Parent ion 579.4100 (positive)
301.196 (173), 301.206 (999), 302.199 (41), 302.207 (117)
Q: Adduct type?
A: [2M+Na]+
Q: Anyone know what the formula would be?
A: C15H26N4O
Q: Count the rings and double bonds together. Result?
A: 5
Q: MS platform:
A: Bruker timsTOF Pro 2
Q: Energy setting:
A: 20 eV
